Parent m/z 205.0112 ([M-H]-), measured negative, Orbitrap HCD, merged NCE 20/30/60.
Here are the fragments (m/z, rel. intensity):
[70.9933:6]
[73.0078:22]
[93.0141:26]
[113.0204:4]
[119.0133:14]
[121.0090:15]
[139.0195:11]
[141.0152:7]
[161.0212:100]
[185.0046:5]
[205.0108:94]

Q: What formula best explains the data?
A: C8H5F3O3
Q: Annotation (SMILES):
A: O=C(O)c1ccc(C(F)(F)F)c(O)c1
